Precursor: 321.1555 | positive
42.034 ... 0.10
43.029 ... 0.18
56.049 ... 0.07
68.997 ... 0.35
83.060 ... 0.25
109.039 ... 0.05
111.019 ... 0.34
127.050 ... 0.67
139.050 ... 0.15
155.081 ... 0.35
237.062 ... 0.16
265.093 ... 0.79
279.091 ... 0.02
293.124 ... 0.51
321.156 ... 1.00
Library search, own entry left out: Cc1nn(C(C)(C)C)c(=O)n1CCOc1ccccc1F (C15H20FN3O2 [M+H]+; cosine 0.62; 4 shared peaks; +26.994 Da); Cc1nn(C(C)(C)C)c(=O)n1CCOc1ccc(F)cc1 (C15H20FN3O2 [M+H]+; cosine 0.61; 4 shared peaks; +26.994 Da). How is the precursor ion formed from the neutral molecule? [M+H]+. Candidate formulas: C15H20N4O4 (-0.7 ppm), C12H24ClF3N2O2 (+1.2 ppm), C16H21FN4S (+3.5 ppm), C12H21FN4O5 (-4.3 ppm); 17 CHNOPSFCl formulas within 5 ppm. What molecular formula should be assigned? C15H20N4O4. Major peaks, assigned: 293.124 C13H17N4O4+; 265.093 C11H13N4O4+; 155.081 C7H11N2O2+; 139.050 C6H7N2O2+; 127.050 C5H7N2O2+; 109.039 C5H5N2O+; 83.060 C4H7N2+. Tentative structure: CCOC(=O)c1cnn(-c2nc(OCC)cc(OCC)n2)c1C. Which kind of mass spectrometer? Orbitrap ID-X, MSn scans merged into one pseudo-MS2. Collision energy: NCE 20/30/40/60 merged.
